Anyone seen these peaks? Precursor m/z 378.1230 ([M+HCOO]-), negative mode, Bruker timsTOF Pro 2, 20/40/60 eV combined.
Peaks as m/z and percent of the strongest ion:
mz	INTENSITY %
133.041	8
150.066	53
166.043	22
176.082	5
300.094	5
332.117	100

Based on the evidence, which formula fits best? C17H20ClN3O2
Translate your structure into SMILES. COC(c1ccc(Cl)cc1)C(C)NC(=O)NCc1ccncc1
Annotated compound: 1-[1-(4-chlorophenyl)-1-methoxypropan-2-yl]-3-[(pyridin-4-yl)methyl]urea
